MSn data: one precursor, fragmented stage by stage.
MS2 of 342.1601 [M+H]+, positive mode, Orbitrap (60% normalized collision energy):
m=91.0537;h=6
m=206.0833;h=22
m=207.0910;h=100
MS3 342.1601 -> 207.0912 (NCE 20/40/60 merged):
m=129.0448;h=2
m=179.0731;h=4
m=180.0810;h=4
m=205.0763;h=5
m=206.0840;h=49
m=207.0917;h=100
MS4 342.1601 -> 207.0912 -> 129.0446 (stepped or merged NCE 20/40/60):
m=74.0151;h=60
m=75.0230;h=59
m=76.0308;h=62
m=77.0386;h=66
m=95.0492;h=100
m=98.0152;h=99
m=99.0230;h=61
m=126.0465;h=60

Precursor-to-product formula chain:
C22H20N3O+ -(C8H9NO)-> C14H11N2+ -(C6H6)-> C8H5N2+
Formula: C22H19N3O
Smiles: c1cccc(CC(=O)NC(c2ccccc2)c2nc3ccccc3[nH]2)c1
